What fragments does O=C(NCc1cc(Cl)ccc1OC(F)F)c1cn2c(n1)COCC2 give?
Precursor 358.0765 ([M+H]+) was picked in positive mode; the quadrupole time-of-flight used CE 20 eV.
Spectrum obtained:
major (> 30 %) | 151.051	358.077 [C15H15ClF2N3O3+]
moderate (5–30 %) | 191.008 [C8H6ClF2O+]	315.071	318.064 [C15H13ClN3O3+]
minor (≤ 5 %) | 169.062
CCS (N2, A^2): 183.3
